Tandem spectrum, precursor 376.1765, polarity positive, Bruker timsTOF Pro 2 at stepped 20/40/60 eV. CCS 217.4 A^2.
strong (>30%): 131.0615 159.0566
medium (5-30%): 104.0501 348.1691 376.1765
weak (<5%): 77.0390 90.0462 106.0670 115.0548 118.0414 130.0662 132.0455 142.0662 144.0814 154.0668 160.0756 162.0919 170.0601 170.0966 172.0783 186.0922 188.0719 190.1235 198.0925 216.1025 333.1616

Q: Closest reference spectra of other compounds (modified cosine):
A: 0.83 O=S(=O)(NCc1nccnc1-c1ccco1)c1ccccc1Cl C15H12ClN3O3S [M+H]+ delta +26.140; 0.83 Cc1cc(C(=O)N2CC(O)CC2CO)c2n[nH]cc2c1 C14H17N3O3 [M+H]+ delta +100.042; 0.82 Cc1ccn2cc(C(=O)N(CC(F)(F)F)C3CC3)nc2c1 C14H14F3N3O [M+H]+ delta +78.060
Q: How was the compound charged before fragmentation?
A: [M+H]+
Q: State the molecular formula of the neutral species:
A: C21H21N5O2
Q: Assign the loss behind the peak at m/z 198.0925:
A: C8H10N4O
Q: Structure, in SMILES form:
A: Cc1cc(C(=O)N2CC3(CCOCC3)c3ccccc32)ccc1-n1cnnn1
